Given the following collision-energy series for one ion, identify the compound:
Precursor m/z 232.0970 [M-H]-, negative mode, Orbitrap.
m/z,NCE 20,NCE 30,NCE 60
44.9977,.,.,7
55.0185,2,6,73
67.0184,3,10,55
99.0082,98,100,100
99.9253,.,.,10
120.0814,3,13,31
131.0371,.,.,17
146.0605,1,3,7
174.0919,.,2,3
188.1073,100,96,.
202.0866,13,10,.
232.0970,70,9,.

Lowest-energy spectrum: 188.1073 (C12H14NO-) on top. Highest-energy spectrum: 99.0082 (C4H3O3-) on top.
Q: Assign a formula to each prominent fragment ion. 202.0866 C12H12NO2-; 188.1073 C12H14NO-; 131.0371 C8H5NO-; 120.0814 C8H10N-; 99.0082 C4H3O3-; 67.0184 C4H3O-; 55.0185 C3H3O-
Which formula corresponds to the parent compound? C13H15NO3
Enter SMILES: CCc1ccccc1N1CC(C(=O)O)CC1=O
